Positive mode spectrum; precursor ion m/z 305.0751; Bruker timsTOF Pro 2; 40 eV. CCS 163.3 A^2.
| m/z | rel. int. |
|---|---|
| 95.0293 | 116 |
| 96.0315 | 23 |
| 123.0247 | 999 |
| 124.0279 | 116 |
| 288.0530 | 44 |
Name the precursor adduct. [M+H]+
Molecule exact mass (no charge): 304.0682
Annotation, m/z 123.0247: C7H4FO+
The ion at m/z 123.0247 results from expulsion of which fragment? C8H10N2OS
Molecular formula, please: C15H13FN2O2S
What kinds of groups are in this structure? amide; benzene ring; thiophene; aryl fluoride
Q: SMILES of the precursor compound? NC(=O)c1c(NC(=O)c2ccccc2F)sc2c1CCC2
Identify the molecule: 2-(2-fluorobenzamido)-4H,5H,6H-cyclopenta[b]thiophene-3-carboxamide
